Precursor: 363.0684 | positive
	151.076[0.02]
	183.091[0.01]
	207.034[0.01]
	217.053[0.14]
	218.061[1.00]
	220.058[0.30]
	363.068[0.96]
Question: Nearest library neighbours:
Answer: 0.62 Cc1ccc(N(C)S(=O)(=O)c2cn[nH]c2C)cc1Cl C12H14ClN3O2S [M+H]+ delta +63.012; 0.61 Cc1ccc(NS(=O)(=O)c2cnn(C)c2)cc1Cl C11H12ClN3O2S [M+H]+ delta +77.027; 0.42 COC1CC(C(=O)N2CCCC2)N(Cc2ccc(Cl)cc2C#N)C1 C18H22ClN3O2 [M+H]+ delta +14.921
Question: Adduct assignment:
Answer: [M+H]+
Question: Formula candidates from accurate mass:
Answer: C16H15ClN4O2S (+1.9 ppm), C14H6N10O3 (-3.6 ppm), C13H14Cl2F2N6 (-3.8 ppm); 153 CHNOPSFCl formulas within 10 ppm
Question: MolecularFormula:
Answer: C16H15ClN4O2S
Question: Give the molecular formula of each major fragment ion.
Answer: 217.053 C12H10ClN2+
Question: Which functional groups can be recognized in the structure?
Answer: aniline nitrogen, sulfonamide, benzene ring, pyridine, pyrazole, aryl chloride
Question: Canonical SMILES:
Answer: Cn1cc(S(=O)(=O)N(Cc2cccnc2)c2ccc(Cl)cc2)cn1
Question: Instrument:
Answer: Bruker timsTOF Pro 2
Question: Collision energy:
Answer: 20 eV
Question: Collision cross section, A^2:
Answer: 185.7
